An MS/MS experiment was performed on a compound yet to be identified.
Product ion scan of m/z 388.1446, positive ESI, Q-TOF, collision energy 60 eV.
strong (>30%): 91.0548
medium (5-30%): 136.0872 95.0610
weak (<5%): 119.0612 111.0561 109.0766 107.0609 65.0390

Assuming [M+H]+, what neutral mass results? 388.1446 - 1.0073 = 387.1373 Da.
Elemental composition C18H21N5O3S (+2.1 ppm, RDBE 11), picked from 111 formulas within 10 ppm.
Consistent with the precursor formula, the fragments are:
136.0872 C7H10N3+, loss of C11H12N2O3S
107.0609 C6H7N2+, loss of C12H15N3O3S
95.0610 C5H7N2+, loss of C13H15N3O3S
91.0548 C7H7+, loss of C11H15N5O3S; benzyl/tropylium
So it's Cn1cc(C2OCCC2NS(=O)(=O)c2cnn(Cc3ccccc3)c2)cn1, which fits C18H21N5O3S.
